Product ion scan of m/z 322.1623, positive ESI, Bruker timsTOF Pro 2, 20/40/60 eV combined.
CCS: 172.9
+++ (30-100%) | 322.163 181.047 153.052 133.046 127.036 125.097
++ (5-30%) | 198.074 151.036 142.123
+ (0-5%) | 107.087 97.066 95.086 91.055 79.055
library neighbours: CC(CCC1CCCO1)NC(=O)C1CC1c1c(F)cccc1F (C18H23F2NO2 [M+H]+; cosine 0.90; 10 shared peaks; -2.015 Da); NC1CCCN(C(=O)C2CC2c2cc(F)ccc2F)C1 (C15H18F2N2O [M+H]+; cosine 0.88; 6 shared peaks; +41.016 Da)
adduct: [M+H]+
formula: C18H21F2NO2
fragments: 198.074 C10H10F2NO+; 181.047 C10H7F2O+; 153.052 C9H7F2+; 151.036 C9H5F2+; 142.123 C8H16NO+; 127.036 C7H5F2+; 125.097 C8H13O+; 97.066 C6H9O+
name: 2-(2,6-difluorophenyl)-N-{7,7-dimethyl-2-oxabicyclo[3.2.0]heptan-6-yl}cyclopropane-1-carboxamide
smiles: C12CCOC1C(C)(C)C2NC(=O)C1CC1c1c(F)cccc1F
